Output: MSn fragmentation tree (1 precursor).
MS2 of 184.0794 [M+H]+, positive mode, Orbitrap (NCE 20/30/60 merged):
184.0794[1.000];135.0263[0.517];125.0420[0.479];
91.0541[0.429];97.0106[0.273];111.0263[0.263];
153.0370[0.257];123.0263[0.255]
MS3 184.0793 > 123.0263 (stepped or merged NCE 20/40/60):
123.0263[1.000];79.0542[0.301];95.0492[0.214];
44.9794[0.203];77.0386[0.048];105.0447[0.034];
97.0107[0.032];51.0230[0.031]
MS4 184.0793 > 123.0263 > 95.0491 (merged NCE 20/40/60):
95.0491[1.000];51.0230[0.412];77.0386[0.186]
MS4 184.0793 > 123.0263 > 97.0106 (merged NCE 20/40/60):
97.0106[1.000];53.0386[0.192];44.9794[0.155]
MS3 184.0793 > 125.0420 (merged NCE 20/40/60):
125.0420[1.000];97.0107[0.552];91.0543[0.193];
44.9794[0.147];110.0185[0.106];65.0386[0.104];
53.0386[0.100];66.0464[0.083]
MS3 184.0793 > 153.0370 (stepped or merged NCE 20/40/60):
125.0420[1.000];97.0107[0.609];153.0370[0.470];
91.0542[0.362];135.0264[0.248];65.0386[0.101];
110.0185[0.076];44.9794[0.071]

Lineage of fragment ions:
C9H14NOS+ -(C2H7NO)-> C7H7S+ -(C2H2)-> C5H5S+
C9H14NOS+ -(C2H5NO)-> C7H9S+
C9H14NOS+ -(CH5N)-> C8H9OS+
Formula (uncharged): C9H13NOS
SMILES: CNCC1OCCc2ccsc21
Annotated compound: Ulotaront
